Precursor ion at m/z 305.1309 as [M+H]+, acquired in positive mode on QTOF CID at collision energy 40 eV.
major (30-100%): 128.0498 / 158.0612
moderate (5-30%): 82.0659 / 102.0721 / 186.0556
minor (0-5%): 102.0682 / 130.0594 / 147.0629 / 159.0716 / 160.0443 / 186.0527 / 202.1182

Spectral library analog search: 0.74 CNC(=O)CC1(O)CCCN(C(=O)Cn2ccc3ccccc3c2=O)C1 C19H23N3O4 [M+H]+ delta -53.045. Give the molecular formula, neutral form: C16H17FN2O3. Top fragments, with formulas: 128.0498 C9H6N+; 102.0721 C5H9FN+; 82.0659 C5H8N+. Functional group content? amide, alcohol, benzene ring, pyridine, pyrrolidine. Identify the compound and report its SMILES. O=C(Cn1ccc2ccccc2c1=O)N1CC(F)CC1CO.
